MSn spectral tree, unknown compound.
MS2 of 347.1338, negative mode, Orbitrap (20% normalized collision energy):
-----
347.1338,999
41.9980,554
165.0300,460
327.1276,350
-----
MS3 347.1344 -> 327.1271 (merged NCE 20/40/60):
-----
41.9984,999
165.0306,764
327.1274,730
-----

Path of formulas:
C14H18F3N4O3- -(FH)-> C14H17F2N4O3-
Which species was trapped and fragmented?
[M-H]-
Identify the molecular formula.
C14H19F3N4O3
In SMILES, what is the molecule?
CC1CN(C(=O)NCc2ccc(C(N)=O)o2)CCN1CC(F)(F)F
Which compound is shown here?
N-[(5-carbamoylfuran-2-yl)methyl]-3-methyl-4-(2,2,2-trifluoroethyl)piperazine-1-carboxamide
